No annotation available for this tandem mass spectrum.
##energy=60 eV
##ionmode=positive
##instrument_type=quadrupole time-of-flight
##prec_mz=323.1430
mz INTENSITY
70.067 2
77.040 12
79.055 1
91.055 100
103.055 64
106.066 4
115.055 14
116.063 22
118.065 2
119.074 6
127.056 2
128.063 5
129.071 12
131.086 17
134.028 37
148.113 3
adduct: [M+H]+
formula: C16H22N2O3S
smiles: O=C(CCN1CCCS1(=O)=O)NCC1(c2ccccc2)CC1
